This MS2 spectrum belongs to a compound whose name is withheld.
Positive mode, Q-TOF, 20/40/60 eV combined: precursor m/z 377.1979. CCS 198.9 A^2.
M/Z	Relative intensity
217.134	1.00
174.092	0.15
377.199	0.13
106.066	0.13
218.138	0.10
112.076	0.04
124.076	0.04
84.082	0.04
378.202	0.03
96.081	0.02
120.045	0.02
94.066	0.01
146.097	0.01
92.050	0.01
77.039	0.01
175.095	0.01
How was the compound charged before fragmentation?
[M+H]+
Provide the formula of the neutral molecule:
C22H24N4O2
Which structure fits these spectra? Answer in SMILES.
n1oc(CN2CCCC(C(=O)Nc3ccccc3)C2)nc1-c1ccc(C)cc1
